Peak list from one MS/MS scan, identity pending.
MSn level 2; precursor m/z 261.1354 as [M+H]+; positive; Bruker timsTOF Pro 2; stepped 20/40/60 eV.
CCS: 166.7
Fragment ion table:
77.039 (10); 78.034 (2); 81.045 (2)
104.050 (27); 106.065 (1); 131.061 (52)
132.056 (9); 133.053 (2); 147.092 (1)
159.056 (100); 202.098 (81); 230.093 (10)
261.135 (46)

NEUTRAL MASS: 260.1273
PRECURSOR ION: C13H17N4O2+
FRAGMENTS: 202.098 C11H12N3O+; 159.056 C9H7N2O+; 131.061 C8H7N2+
FORMULA: C13H16N4O2
RDBE: 8
GROUPS: amide, pyridine, imidazole
SMILES: CNC(=O)C(C)NC(=O)c1ccc2cncn2c1C
